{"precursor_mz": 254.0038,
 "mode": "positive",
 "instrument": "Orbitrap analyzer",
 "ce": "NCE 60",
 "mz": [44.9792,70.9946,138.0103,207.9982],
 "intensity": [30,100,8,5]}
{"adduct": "[M+H]+", "formula": "C11H8ClNO2S", "smiles": "O=C(O)Cc1csc(-c2cccc(Cl)c2)n1"}
